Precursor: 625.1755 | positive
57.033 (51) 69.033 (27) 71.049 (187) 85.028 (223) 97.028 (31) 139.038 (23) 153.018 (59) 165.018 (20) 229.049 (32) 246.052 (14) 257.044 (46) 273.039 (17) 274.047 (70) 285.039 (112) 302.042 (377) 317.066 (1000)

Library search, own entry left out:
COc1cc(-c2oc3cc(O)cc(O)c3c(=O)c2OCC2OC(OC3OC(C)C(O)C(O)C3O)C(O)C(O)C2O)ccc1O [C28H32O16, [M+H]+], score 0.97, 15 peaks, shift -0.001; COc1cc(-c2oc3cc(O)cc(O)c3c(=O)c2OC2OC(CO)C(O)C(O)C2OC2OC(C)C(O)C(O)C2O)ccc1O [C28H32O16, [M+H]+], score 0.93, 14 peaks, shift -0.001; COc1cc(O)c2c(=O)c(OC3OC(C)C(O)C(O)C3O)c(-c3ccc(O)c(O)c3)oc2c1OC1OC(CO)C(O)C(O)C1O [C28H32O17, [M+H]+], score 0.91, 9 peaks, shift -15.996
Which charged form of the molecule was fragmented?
[M+H]+
Neutral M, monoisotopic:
624.1690
Composition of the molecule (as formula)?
C28H32O16
Indicative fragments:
153.018 = flavonoid A-ring RDA ion (1,3A+)
Can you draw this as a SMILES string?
COc1cc(-c2oc3cc(O)cc(O)c3c(=O)c2OC2OC(COC3OC(C)C(O)C(O)C3O)C(O)C(O)C2O)ccc1O
Known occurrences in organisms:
Calendula officinalis, Ginkgo biloba, Artemisia capillaris, Nitraria retusa and others
Instrument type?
Orbitrap ID-X
Collision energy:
NCE 60%
